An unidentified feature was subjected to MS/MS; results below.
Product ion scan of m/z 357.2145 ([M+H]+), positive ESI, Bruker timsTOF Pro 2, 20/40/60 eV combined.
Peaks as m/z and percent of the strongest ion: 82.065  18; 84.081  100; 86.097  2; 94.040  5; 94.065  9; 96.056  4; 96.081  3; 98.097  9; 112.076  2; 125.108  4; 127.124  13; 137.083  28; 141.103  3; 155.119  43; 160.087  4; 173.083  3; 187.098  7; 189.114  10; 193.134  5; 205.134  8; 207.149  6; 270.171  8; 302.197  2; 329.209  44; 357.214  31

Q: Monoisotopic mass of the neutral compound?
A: 356.2073
Q: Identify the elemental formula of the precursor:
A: C17H25N8O+
Q: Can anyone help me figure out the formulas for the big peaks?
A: 155.119 C8H15N2O+; 84.081 C5H10N+; 82.065 C5H8N+
Q: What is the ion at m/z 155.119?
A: C8H15N2O+
Q: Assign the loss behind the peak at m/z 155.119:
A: C9H10N6
Q: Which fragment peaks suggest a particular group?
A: 84.081 = tetrahydropyridinium (piperidine type)
Q: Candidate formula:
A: C17H24N8O
Q: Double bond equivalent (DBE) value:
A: 10
Q: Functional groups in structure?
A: lactam, tertiary amine, aniline nitrogen, pyrrolidine
Q: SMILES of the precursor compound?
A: c1cn2nnnc2c(N2CC3CN(C4CCCN(C)C4=O)CC3(C)C2)n1
